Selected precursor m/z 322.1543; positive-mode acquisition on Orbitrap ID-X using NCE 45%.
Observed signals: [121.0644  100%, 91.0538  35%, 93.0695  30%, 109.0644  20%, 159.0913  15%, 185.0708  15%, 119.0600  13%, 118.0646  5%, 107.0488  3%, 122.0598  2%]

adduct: [M+H]+
formula: C19H19N3O2
groups: amide, methoxy, benzene ring, pyrazole
smiles: COc1ccccc1CNC(=O)c1cc(C)nn1-c1ccccc1
